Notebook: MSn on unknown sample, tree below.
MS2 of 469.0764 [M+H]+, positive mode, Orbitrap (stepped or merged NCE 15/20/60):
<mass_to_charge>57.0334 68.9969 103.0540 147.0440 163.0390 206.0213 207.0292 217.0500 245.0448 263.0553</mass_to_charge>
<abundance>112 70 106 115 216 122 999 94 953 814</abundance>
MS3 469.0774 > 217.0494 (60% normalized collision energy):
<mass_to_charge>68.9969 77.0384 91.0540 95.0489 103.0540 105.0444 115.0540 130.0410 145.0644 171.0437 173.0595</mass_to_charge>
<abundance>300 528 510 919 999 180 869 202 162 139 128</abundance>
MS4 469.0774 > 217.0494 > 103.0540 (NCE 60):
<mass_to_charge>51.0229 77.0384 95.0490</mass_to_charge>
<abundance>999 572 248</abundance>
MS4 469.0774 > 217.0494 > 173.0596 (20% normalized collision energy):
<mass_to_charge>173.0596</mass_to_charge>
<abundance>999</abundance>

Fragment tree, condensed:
C23H17O11+ -(C11H8O7)-> C12H9O4+ -(C4H2O4)-> C8H7+
C23H17O11+ -(C11H8O7)-> C12H9O4+ -(CO2)-> C11H9O2+
{"formula": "C23H16O11", "class": "Organoheterocyclic compounds > Benzopyrans > 1-benzopyrans", "smiles": "o1c(C(=O)O)cc(=O)c2c(OCC(O)COc3cccc4oc(C(=O)O)cc(=O)c34)cccc12", "name": "cromolyn"}
